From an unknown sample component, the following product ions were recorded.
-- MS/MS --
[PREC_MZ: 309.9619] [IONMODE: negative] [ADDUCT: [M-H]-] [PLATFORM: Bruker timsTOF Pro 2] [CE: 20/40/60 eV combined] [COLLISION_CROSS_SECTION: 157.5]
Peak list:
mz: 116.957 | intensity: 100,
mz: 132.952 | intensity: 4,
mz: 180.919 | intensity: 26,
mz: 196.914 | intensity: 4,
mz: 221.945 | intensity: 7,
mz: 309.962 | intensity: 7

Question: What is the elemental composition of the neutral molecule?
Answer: C9H10ClNO5S2
Question: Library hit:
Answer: 4-[(3-chlorothiophen-2-yl)sulfonyl]morpholine-3-carboxylic acid
Question: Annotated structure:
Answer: O=C(O)C1COCCN1S(=O)(=O)c1sccc1Cl
